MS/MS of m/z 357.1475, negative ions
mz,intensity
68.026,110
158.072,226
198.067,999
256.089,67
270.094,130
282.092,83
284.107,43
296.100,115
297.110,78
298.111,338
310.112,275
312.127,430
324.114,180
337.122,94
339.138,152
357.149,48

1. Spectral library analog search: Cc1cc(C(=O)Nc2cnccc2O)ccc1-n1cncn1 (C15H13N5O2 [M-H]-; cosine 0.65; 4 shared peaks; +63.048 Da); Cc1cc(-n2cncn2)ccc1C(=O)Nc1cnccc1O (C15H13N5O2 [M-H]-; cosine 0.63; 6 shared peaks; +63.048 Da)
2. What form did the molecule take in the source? [M-H]-
3. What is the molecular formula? C20H18N6O
4. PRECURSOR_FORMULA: C20H17N6O-
5. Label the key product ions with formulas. 339.138 C20H15N6-, 324.114 C19H12N6-, 198.067 C11H8N3O-, 158.072 C9H8N3-, 68.026 C2H2N3-
6. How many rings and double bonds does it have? 15
7. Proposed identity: 3-methyl-N-[2-(4-methyl-1H-imidazol-2-yl)phenyl]-4-(1H-1,2,4-triazol-1-yl)benzamide
8. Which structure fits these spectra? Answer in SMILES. Cc1c[nH]c(-c2ccccc2NC(=O)c2ccc(-n3cncn3)c(C)c2)n1
9. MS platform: Bruker timsTOF Pro 2
10. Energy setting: 40 eV
11. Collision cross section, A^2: 189.7
